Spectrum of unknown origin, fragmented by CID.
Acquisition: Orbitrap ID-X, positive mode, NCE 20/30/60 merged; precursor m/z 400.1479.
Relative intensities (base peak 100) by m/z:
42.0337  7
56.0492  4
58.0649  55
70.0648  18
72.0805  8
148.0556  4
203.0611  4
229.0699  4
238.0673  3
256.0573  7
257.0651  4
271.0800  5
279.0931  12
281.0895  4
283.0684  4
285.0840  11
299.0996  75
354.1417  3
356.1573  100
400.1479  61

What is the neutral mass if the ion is [M+H]+? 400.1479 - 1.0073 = 399.1406 Da.
Accurate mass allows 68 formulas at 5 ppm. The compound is C21H19F2N3O3 (+2.9 ppm, 13 rings plus double bonds).
Identify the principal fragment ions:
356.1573 C20H20F2N3O+, loss of carbon dioxide (CO2)
299.0996 C17H13F2N2O+, loss of C4H7NO2
285.0840 C16H11F2N2O+, loss of C5H9NO2
279.0931 C17H12FN2O+, loss of C4H8FNO2
72.0805 C4H10N+, loss of C17H10F2N2O3
70.0648 C4H8N+, loss of C17H12F2N2O3
58.0649 C3H8N+, loss of C18H12F2N2O3
These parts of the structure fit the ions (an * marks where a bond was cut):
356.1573 *c1cn(-c2ccc(F)cc2)c2cc(N3CCN(C)CC3)c(F)cc2c1=O
The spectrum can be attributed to Difloxacin, C21H19F2N3O3, c12cc(F)c(N3CCN(C)CC3)cc1n(-c1ccc(F)cc1)cc(C(=O)O)c2=O.
Which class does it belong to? Phenylquinolines
